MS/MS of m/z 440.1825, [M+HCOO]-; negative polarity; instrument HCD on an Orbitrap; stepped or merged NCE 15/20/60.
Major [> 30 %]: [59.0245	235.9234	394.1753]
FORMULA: C22H25N3O4
FRAGMENTS: 394.1753 C22H24N3O4-; 59.0245 CH3N2O-
SMILES: O=C(CC1NC(=O)N(CCc2ccccc2)C1=O)NC(CO)Cc1ccccc1
